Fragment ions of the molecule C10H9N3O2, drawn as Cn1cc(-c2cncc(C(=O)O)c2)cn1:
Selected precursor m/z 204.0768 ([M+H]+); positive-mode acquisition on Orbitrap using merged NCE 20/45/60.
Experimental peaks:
204.0771 (int. 100) C10H10N3O2+
176.0819 (int. 17) C9H10N3O+
160.0867 (int. 11) C9H10N3+
158.0710 (int. 8) C9H8N3+
118.0522 (int. 7)
117.0570 (int. 9)
52.0179 (int. 7) C3H2N+
